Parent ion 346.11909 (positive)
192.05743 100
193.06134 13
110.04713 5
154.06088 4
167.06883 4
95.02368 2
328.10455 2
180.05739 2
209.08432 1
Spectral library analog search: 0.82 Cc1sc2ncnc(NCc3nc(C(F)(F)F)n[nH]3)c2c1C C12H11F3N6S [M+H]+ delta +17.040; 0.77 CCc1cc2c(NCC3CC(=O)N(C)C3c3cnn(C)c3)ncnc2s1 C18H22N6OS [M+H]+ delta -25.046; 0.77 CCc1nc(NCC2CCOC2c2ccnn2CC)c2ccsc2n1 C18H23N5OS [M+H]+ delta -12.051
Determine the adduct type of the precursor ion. [M]+
Best-fit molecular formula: C17H19ClN4O2
Which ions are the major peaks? 192.05743 C11H11ClN+, 154.06088 C6H8N3O2+
Annotated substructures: amide; methoxy; aniline nitrogen; benzene ring; pyrrolidine; pyrimidine; aryl chloride
Enter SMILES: COc1nccc(C(=O)NCC2CCN(c3ccc(Cl)cc3)C2)n1
MS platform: Orbitrap ID-X
Collision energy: 30% (normalized)
